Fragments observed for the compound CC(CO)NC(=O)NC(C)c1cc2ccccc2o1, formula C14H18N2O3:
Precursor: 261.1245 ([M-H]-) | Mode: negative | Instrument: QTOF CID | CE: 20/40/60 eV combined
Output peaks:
93.0345: 3, 97.0401: 12, 119.0501: 30, 153.0682: 3, 155.0822: 100, 160.0759: 28, 193.0915: 3, 261.1222: 4
Collision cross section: 159.4
